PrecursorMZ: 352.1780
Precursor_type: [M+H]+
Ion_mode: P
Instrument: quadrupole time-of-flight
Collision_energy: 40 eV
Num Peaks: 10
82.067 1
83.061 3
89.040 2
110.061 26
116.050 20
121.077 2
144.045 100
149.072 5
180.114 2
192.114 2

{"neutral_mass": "351.1695", "formula": "C19H21N5O2", "groups": "amide; lactam; benzene ring; indole; imidazole", "smiles": "CN1C(=O)CC(CNC(=O)c2ccc3cc[nH]c3c2)C1c1nccn1C"}
